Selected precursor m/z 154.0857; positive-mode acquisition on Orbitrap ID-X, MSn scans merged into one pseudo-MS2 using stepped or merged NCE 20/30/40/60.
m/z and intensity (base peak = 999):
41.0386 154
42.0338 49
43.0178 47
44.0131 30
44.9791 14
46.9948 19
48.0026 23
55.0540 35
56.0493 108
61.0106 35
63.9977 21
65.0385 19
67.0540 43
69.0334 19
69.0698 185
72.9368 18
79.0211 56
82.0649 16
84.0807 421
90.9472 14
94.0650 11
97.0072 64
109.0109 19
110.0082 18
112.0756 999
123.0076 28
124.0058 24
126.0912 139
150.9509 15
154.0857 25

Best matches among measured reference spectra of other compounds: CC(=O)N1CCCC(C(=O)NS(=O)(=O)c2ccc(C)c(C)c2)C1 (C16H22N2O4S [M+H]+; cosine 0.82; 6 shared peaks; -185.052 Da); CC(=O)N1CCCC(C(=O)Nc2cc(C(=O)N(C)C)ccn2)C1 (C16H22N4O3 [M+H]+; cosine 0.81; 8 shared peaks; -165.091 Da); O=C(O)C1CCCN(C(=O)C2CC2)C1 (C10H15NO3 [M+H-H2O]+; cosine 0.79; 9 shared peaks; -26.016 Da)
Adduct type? [M+H-H2O]+
Which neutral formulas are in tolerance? C8H13NO3 (-3.2 ppm)
Predicted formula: C8H13NO3
Which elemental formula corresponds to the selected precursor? C8H12NO2+
Assign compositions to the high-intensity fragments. 126.0912 C7H12NO+; 112.0756 C6H10NO+; 84.0807 C5H10N+; 69.0698 C5H9+; 56.0493 C3H6N+; 43.0178 C2H3O+; 42.0338 C2H4N+; 41.0386 C3H5+
Characteristic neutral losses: CO (carbon monoxide) to 126.0912; C2H2O (ketene) to 112.0756
Hallmark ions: 84.0807 = tetrahydropyridinium (piperidine type)
Note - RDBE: 3
Proposed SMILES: CC(=O)N1CCCC(C(=O)O)C1
